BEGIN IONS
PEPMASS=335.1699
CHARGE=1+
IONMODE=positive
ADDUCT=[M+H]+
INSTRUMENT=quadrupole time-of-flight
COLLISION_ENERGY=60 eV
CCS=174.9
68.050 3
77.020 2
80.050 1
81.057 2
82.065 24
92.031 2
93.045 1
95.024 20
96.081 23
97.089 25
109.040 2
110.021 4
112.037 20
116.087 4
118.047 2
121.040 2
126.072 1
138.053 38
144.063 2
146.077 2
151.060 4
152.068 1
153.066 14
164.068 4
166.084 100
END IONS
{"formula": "C14H21F3N4O2", "smiles": "COCCn1ccc(C(=O)NC2CCC(C(F)(F)F)N(C)C2)n1"}
